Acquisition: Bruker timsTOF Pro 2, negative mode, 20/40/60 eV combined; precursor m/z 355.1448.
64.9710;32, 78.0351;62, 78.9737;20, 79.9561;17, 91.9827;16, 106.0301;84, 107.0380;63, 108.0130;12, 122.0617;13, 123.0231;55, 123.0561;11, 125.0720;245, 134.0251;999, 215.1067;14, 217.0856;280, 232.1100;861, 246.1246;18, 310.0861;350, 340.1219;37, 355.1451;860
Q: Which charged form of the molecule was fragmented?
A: [M-H]-
Q: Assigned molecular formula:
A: C15H24N4O4S
Q: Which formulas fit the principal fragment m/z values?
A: 310.0861 C13H16N3O4S-; 232.1100 C12H14N3O2-; 134.0251 C7H4NO2-; 125.0720 C6H9N2O-; 106.0301 C6H4NO-
Q: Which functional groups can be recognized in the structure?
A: amide, methoxy, tertiary amine, sulfonamide, benzene ring, piperazine
Q: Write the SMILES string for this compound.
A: COc1ccc(NC(=O)CN2CCN(S(=O)(=O)N(C)C)CC2)cc1
